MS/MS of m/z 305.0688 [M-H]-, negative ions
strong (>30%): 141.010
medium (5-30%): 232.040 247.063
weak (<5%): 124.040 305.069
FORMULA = C15H15ClN2O3
PRECURSOR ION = C15H14ClN2O3-
GROUPS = amide; methoxy; benzene ring; pyridine; aryl chloride
SMILES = COc1ccc(NC(=O)COc2ccc(Cl)cc2C)cn1
NAME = 2-(4-chloro-2-methylphenoxy)-N-(6-methoxy-3-pyridinyl)acetamide
INSTRUMENT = Orbitrap ID-X
COLLISION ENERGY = 30% (normalized)
